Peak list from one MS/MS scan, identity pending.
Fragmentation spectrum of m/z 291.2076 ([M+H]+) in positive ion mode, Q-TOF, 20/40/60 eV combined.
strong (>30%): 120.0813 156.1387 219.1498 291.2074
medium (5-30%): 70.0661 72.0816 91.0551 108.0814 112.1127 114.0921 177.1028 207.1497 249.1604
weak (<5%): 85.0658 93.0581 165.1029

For [M+H]+ the neutral molecule weighs 291.2076 - 1.0073 = 290.2003.
Within 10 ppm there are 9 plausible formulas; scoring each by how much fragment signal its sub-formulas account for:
C14H27FN2O3 -0.9 ppm, 28%
C17H26N2O2 +3.1 ppm, 89%
C10H23FN8O +8.4 ppm, 55%
Scoring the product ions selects C17H26N2O2 (mass error +3.1 ppm, RDBE 6).
Interpreting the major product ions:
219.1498 C13H19N2O+, loss of C4H8O
207.1497 C12H19N2O+, loss of C5H8O
156.1387 C9H18NO+, loss of C8H9NO
120.0813 C8H10N+, loss of C9H17NO2
114.0921 C6H12NO+, loss of C11H15NO
112.1127 C7H14N+, loss of C10H13NO2
108.0814 C7H10N+, loss of C10H17NO2
Product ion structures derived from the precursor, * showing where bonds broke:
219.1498 *C(*)N(CC(=O)Nc1ccc(C)cc1)C(C)C
207.1497 *N(CC(=O)Nc1ccc(C)cc1)C(C)C
156.1387 *CN(C(C)C)C1CCOCC1
114.0921 *CN(*)C1CCOCC1
All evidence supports C17H26N2O2 with the connectivity Cc1ccc(NC(=O)CN(C(C)C)C2CCOCC2)cc1.
